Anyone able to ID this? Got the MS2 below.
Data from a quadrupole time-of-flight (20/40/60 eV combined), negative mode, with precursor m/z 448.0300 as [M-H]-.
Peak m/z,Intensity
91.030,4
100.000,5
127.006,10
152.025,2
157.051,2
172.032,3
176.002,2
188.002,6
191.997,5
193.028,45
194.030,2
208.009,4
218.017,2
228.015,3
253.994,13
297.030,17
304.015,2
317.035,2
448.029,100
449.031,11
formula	C18H11Cl2F2N7O
smiles	O=C(Nc1ccc(-n2cncn2)c(Cl)c1)c1cnn(-c2ncccc2Cl)c1C(F)F
